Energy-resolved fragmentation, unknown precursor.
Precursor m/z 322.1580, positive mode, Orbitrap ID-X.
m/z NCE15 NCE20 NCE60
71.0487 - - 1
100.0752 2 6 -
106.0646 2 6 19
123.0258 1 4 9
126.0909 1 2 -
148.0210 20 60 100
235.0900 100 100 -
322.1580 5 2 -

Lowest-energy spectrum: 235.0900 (C12H15N2OS+) on top. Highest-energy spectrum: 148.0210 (C8H6NS+) on top.
Which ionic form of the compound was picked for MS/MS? [M+H]+. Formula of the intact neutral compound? C16H23N3O2S. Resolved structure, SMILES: CCCC(=O)NC(=S)Nc1ccc(CN2CCOCC2)cc1.
